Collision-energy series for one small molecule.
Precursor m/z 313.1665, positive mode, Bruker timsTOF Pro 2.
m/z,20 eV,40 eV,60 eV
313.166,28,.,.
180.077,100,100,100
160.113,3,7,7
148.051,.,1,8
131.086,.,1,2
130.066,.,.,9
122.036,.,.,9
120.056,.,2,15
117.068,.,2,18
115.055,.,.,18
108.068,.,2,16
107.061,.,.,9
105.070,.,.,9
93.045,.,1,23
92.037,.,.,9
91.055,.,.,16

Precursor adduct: [M+H]+
Assign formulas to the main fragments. 180.077 C8H10N3O2+, 120.056 C6H6N3+, 117.068 C9H9+, 115.055 C9H7+, 93.045 C5H5N2+, 91.055 C7H7+
Neutral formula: C17H20N4O2
What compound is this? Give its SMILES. COC(=O)c1ccc(NCCN2CCc3ccccc3C2)nn1
